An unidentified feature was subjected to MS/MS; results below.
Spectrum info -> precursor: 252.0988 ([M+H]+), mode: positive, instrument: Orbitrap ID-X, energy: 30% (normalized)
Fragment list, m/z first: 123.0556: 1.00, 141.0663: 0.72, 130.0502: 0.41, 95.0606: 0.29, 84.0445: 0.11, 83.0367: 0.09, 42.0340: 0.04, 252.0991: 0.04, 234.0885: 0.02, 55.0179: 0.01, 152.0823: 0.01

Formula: C11H13N3O4
Smiles: Cc1cc(=O)c(COC(=O)C2CNC(=O)C2)n[nH]1
